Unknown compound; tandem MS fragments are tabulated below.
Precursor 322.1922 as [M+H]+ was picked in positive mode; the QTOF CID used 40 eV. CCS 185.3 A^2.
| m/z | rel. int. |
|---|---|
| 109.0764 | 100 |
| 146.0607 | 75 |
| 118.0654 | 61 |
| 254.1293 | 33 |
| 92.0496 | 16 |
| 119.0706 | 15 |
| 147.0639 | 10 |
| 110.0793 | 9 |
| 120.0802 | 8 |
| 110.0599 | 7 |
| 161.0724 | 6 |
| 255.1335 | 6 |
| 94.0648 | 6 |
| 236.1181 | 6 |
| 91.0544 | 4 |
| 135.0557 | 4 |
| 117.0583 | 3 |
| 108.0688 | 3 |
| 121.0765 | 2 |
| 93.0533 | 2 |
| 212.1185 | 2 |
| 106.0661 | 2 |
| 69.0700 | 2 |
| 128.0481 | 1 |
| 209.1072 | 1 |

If [M+H]+ is correct, the neutral compound is 322.1922 - 1.0073 = 321.1849 Da.
17 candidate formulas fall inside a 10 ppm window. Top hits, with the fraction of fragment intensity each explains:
C17H24FN3O2 -1.0 ppm, 76%
C20H23N3O +2.5 ppm, 87%
C17H27N3OS -8.0 ppm, 76%
Best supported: C20H23N3O, mass error +2.5 ppm, RDBE 11.
Interpretation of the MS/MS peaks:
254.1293 C15H16N3O+, loss of C5H8
236.1181 C15H14N3+, loss of C5H10O
161.0724 C9H9N2O+, loss of C11H15N
146.0607 C9H8NO+, loss of C11H16N2
120.0802 C8H10N+, loss of C12H14N2O
118.0654 C8H8N+, loss of C12H16N2O
109.0764 C6H9N2+, loss of C14H15NO
94.0648 C6H8N+, loss of C14H16N2O
92.0496 C6H6N+, loss of C14H18N2O
Q: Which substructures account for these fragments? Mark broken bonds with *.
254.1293 *Nc1cccc(NC(=O)C2CC2c2cccnc2)c1
161.0724 *NC(=O)C1CC1c1cccnc1
146.0607 *C(=O)C1CC1c1cccnc1
120.0802 *C1CC1c1cccnc1
Solution: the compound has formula C20H23N3O and SMILES O=C(Nc1cccc(NC2CCCC2)c1)C1CC1c1cccnc1.
